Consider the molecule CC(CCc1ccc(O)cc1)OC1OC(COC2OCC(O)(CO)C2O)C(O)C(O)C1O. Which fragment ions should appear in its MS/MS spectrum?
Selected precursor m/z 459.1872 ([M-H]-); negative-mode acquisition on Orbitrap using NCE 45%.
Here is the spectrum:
strong (>30%): 165.0919 [C10H13O2-] 101.0244 [C4H5O3-] 71.0138 [C3H3O2-] 59.0137 [C2H3O2-]
medium (5-30%): 327.1429 73.0294 [C3H5O2-] 113.0245 [C5H5O3-] 85.0295 [C4H5O2-] 89.0244 [C3H5O3-] 99.0088 [C4H3O3-] 83.0138 [C4H3O2-]
weak (<5%): 55.0188 [C3H3O-] 161.0454 [C6H9O5-] 125.0245 [C6H5O3-] 95.0138 [C5H3O2-] 97.0295 [C5H5O2-]
